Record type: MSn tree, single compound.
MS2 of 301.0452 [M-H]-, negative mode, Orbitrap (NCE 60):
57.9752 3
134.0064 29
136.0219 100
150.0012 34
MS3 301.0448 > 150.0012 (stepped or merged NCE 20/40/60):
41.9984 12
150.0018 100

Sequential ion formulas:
C15H10FN2O2S- -(C8H6FNO)-> C7H4NOS-
{"formula": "C15H11FN2O2S", "smiles": "s1c(=O)n(CC(=O)Nc2cccc(F)c2)c2ccccc12"}
